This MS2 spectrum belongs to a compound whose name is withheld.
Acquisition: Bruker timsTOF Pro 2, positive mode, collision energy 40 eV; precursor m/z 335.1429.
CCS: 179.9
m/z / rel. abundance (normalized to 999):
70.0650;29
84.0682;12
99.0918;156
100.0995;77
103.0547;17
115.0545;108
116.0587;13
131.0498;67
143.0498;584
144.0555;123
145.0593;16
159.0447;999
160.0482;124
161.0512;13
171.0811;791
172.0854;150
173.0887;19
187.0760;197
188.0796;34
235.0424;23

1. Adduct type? [M+H]+
2. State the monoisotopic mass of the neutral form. 334.1351
3. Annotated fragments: 171.0811 C12H11O+; 143.0498 C10H7O+; 99.0918 C5H11N2+
4. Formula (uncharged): C17H22N2O3S
5. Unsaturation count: 8
6. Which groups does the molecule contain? tertiary amine, sulfonamide, benzene ring, piperazine
7. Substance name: 1-[(4-ethoxynaphthalen-1-yl)sulfonyl]-4-methylpiperazine
8. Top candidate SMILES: CCOc1ccc(S(=O)(=O)N2CCN(C)CC2)c2ccccc12
